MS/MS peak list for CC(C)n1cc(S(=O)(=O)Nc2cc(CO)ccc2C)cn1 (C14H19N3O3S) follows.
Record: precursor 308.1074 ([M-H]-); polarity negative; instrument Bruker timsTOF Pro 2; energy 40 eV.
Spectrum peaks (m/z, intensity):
peak(308.106, 8); peak(266.061, 5); peak(173.039, 33); peak(150.056, 3); peak(130.993, 3); peak(129.984, 6); peak(109.077, 100); peak(67.030, 3).
CCS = 173.8
